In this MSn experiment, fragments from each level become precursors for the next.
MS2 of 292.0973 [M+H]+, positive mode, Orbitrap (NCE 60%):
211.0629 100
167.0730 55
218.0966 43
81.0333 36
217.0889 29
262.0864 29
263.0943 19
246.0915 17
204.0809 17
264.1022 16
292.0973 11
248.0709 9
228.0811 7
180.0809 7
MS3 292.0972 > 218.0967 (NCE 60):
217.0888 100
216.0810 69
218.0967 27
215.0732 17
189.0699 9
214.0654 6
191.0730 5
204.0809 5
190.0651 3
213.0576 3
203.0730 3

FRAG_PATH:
C18H14NO3+ -(C2H2O3)-> C16H12N+
Neutral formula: C18H13NO3. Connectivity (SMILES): c1(C=C2CCc3c2nc2ccccc2c3C(=O)O)ccco1.
